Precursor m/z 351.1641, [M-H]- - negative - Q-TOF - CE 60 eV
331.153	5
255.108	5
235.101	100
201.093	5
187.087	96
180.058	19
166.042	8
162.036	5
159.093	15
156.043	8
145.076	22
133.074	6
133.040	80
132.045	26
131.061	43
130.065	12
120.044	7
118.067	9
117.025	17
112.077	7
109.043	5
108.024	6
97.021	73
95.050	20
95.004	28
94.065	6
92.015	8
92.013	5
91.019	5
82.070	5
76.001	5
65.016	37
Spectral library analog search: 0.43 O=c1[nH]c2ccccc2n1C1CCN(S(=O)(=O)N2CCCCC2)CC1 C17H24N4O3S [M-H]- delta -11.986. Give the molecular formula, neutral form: C17H22F2N4O2. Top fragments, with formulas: 187.087 C11H11N2O-, 132.045 C8H6NO-, 131.061 C8H7N2-, 97.021 C4H2FN2-, 95.004 C4FN2-. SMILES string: C12CCC(CN(C(=O)CC3(C)CC3)C1)N2C(=O)c1cc(C(F)F)[nH]n1.
